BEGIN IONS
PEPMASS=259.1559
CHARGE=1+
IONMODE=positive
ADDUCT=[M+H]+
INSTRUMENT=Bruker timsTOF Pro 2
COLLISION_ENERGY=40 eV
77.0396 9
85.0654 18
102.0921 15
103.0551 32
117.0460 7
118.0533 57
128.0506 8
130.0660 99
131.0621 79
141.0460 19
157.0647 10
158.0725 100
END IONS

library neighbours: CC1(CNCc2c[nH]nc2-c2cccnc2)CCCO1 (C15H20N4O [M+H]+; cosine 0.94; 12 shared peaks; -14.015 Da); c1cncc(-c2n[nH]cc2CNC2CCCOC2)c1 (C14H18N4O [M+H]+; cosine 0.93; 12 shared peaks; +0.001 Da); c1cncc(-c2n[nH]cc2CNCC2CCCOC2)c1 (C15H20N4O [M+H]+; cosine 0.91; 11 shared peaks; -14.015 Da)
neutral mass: 258.1481
candidate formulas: C14H18N4O (+2.2 ppm), C12H23N2O2P (-4.2 ppm), C8H20F2N4O3 (-6.7 ppm), C13H22O5 (+7.4 ppm); 10 CHNOPSFCl formulas within 10 ppm
formula: C14H18N4O
fragments: 158.0725 C9H8N3+; 141.0460 C9H5N2+; 131.0621 C8H7N2+; 118.0533 C7H6N2+; 85.0654 C5H9O+
name: [(oxolan-2-yl)methyl]({[3-(pyridin-3-yl)-1H-pyrazol-4-yl]methyl})amine
smiles: c1cncc(-c2n[nH]cc2CNCC2CCCO2)c1
